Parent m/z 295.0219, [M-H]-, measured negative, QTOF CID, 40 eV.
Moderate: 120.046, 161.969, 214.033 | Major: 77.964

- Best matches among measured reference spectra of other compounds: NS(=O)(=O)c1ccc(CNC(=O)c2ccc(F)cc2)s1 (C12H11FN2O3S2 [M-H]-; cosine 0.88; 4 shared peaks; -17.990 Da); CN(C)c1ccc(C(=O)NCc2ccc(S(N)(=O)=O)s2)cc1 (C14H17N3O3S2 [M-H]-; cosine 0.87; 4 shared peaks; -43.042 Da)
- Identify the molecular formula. C12H12N2O3S2
- Annotate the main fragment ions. 214.033 C12H8NOS-, 161.969 C4H4NO2S2-, 120.046 C7H6NO-, 77.964 NO2S-
- What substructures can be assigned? amide, sulfonamide, benzene ring, thiophene
- Please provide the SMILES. NS(=O)(=O)c1ccc(CNC(=O)c2ccccc2)s1
